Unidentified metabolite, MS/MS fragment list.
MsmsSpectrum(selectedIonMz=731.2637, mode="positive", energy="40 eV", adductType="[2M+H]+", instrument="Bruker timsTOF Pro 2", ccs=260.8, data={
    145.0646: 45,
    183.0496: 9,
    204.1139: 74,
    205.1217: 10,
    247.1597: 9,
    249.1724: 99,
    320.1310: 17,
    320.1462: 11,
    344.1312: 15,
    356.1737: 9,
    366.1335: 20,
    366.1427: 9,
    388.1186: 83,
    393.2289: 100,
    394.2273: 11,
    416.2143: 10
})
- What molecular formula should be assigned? C18H23NO5S
- Canonical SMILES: CS(=O)(=O)Cc1ccccc1CNC(=O)C1(C(=O)O)CC2(CCC2)C1
